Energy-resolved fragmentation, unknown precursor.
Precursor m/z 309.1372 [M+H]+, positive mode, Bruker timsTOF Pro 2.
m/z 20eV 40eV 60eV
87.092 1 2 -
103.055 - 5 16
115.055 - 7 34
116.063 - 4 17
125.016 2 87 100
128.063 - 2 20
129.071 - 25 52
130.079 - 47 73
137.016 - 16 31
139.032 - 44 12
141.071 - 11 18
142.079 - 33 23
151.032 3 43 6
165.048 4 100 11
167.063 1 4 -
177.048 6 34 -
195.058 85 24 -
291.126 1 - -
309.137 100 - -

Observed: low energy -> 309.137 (C16H22ClN2O2+) base peak; high energy -> 125.016 (C7H6Cl+) base peak.
Which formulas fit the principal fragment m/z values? 195.058 C11H12ClO+, 177.048 C11H10Cl+, 165.048 C10H10Cl+, 151.032 C9H8Cl+, 142.079 C11H10+, 141.071 C11H9+, 139.032 C8H8Cl+, 137.016 C8H6Cl+
Which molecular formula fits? C16H21ClN2O2
Molecular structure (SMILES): C(=O)(N1CCC(N)C1)C1(c2cccc(Cl)c2)CCOCC1
